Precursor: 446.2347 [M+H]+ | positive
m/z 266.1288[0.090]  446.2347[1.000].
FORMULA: C26H28FN5O
FRAGMENTS: 266.1288 C16H16N3O+
GROUPS: amide; aniline nitrogen; benzene ring; piperidine; piperazine; aryl fluoride
SMILES: C1(C(=O)N2CCN(c3ccccc3F)CC2)CCN(c2ccc(-c3ccccc3)nn2)CC1
INSTRUMENT: Orbitrap ID-X
COLLISION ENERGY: 20% (normalized)
